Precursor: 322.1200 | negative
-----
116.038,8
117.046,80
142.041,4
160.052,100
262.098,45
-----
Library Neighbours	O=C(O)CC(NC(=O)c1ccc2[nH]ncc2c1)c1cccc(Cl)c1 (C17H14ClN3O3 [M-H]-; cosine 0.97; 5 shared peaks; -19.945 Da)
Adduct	[M-H]-
Neutral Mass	323.1270
Formula	C18H17N3O3
Name	3-[(1H-indazol-5-yl)formamido]-3-(2-methylphenyl)propanoic acid
Smiles	c1ccc(C(CC(=O)O)NC(=O)c2ccc3[nH]ncc3c2)c(C)c1
Instrument	Bruker timsTOF Pro 2
Collision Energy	40 eV
Ccs	186.3
